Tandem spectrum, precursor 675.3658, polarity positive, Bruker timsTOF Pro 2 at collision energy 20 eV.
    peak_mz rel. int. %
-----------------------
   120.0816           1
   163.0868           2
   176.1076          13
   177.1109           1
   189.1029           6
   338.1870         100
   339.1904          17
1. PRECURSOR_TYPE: [2M+H]+
2. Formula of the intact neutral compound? C20H23N3O2
3. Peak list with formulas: 338.1870 C20H24N3O2+; 189.1029 C11H13N2O+; 176.1076 C11H14NO+
4. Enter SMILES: CCC(=O)Nc1ccc(C(C)NC(=O)N2Cc3ccccc3C2)cc1
